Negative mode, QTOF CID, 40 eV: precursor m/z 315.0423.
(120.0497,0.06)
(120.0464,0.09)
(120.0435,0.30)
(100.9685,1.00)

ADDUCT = [M-H]-
NEUTRAL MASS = 316.0493
CANDIDATE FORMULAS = C13H11F3N2O2S (+0.8 ppm), C9H15Cl2FN4O3 (-3.0 ppm), C15H9F5O2 (-8.5 ppm); 86 CHNOPSFCl formulas within 10 ppm
FORMULA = C13H11F3N2O2S
FRAGMENTS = 100.9685 CF3S-
NAME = 1-oxo-N-{2-[(trifluoromethyl)sulfanyl]ethyl}-1,2-dihydroisoquinoline-3-carboxamide
SMILES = O=C(NCCSC(F)(F)F)c1cc2ccccc2c(=O)[nH]1
